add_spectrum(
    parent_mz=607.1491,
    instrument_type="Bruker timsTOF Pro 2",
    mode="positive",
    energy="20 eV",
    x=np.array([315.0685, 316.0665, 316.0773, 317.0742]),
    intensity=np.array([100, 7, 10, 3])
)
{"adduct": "[2M+Na]+", "formula": "C10H14F2N4O2S"}
